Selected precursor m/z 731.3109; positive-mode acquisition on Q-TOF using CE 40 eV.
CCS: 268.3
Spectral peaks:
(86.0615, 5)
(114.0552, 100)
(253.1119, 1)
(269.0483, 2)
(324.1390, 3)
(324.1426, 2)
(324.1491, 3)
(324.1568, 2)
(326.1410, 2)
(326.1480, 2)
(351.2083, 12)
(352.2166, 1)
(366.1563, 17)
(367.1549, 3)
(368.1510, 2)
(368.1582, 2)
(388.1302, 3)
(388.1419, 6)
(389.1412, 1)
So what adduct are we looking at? [2M+H]+. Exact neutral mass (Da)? 365.1506. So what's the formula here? C18H24ClN3O3. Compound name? 2-chloro-N-cyclohexyl-5-[2-(N-methylacetamido)acetamido]benzamide. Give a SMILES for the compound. CC(=O)N(C)CC(=O)Nc1ccc(Cl)c(C(=O)NC2CCCCC2)c1.
